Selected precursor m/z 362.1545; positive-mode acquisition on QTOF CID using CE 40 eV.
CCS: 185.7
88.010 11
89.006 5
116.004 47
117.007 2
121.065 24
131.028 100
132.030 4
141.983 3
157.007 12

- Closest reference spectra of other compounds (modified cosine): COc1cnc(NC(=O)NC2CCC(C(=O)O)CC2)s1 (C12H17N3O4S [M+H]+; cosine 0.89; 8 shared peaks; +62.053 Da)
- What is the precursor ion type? [M+H]+
- What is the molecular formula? C18H23N3O3S
- For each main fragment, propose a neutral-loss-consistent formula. 157.007 C5H5N2O2S+, 131.028 C4H7N2OS+, 121.065 C8H9O+, 116.004 C3H4N2OS+, 88.010 C2H4N2S+
- Structure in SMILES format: COc1ccc(C2CCCCCN2C(=O)Nc2ncc(OC)s2)cc1
- Compound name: N-(5-methoxy-1,3-thiazol-2-yl)-2-(4-methoxyphenyl)azepane-1-carboxamide
